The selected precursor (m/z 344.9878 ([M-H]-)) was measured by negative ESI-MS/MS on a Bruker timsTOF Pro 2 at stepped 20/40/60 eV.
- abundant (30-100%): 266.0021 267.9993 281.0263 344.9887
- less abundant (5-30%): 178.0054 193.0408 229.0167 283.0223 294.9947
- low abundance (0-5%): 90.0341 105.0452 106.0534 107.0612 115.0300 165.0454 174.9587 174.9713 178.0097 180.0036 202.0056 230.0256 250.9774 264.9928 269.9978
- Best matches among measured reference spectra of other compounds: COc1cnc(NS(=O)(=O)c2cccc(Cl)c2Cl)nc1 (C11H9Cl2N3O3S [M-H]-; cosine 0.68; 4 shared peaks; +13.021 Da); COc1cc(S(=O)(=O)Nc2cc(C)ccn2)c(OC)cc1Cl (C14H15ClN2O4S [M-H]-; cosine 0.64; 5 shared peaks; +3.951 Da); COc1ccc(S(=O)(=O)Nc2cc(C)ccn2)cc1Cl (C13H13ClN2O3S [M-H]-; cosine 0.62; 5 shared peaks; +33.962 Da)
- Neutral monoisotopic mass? 345.9946
- Which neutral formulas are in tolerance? C13H12Cl2N2O3S (+1.5 ppm), C11H10N2O7S2 (+6.2 ppm), C14H2ClF3N6 (-8.9 ppm); 142 CHNOPSFCl formulas within 10 ppm
- Molecular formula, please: C13H12Cl2N2O3S
- For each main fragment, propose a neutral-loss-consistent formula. 294.9947 C12H8ClN2O3S-; 90.0341 C6H4N-
- Please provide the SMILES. c1ccnc(NS(=O)(=O)c2ccc(Cl)c(Cl)c2OC)c1C
